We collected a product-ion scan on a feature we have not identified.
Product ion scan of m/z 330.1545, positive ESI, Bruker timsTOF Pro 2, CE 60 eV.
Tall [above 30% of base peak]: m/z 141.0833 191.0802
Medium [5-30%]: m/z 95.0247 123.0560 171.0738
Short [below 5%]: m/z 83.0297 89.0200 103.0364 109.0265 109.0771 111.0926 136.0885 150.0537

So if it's [M+H]+, the molecule itself is 330.1545 - 1.0073 = 329.1472 Da.
Formula: C14H18F3N5O, +2.7 ppm, RDBE 7 (one of 39 candidates at 10 ppm).
Breaking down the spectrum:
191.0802 C8H10F3N2+, loss of C6H9N3O
123.0560 C6H7N2O+, loss of C8H12F3N3
111.0926 C6H11N2+, loss of C8H8F3N3O
95.0247 C4H3N2O+, loss of C10H16F3N3
The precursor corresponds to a C14H18F3N5O species with structure C(=O)(NC(c1c(C)nn(C)c1C)C(F)(F)F)c1ccn(CC)n1.
Alternative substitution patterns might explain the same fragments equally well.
